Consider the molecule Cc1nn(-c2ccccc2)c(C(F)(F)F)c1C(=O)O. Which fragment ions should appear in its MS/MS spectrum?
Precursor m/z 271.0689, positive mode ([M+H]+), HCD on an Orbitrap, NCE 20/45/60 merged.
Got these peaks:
51.0228 77
77.0383 102 C6H5+
95.0489 318
105.0445 83
187.0670 153 C11H8FN2+
207.0733 91 C11H9F2N2+
231.0575 69 C12H8FN2O2+
271.0687 999 C12H10F3N2O2+
